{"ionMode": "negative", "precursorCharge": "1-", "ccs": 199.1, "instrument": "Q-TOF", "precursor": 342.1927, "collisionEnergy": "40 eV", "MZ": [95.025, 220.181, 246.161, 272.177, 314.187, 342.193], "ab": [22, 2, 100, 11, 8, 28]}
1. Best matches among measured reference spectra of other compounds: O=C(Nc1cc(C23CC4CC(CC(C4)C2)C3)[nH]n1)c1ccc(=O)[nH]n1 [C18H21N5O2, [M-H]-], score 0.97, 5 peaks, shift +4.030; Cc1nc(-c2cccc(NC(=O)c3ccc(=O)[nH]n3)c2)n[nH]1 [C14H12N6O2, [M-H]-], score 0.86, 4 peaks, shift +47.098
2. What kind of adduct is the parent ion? [M-H]-
3. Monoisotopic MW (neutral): 343.2008
4. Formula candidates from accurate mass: C18H25N5O2 (-2.5 ppm), C17H30ClN3O2 (-7.8 ppm), C11H27F2N7OS (+9.9 ppm); 29 CHNOPSFCl formulas within 10 ppm
5. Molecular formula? C18H25N5O2
6. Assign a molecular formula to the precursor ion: C18H24N5O2-
7. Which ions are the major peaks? 246.161 C14H20N3O-, 95.025 C4H3N2O-
8. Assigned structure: CC(C)(C)C1CCC(c2cc(NC(=O)c3ccc(=O)[nH]n3)[nH]n2)CC1
9. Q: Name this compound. N-[3-(4-tert-butylcyclohexyl)-1H-pyrazol-5-yl]-6-oxo-1,6-dihydropyridazine-3-carboxamide
